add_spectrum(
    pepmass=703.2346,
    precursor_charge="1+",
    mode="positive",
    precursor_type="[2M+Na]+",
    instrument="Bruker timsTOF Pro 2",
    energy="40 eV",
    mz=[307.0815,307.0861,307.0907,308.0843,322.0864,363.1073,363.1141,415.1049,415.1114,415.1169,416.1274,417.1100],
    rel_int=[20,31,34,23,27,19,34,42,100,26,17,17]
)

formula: C19H17FN2O3
smiles: Cc1noc(C)c1NC(=O)c1cccc(OCc2ccc(F)cc2)c1
